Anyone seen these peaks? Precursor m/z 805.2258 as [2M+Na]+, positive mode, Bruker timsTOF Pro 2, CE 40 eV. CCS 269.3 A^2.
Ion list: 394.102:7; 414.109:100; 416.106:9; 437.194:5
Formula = C16H20F3N3O3S
